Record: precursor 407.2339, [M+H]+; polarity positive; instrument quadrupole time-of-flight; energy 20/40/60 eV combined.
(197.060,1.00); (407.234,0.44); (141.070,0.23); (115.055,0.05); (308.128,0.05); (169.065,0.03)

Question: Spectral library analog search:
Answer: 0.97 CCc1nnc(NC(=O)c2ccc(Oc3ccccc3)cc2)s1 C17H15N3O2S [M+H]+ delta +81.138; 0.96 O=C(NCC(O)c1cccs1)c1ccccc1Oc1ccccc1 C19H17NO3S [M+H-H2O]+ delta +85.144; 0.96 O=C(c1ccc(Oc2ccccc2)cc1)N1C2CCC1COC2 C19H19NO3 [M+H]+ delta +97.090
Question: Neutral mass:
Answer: 406.2256
Question: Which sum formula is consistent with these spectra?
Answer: C25H30N2O3
Question: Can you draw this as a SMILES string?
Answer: O=C(c1ccc(Oc2ccccc2)cc1)N1CCC(C(=O)N2CCCCCC2)CC1
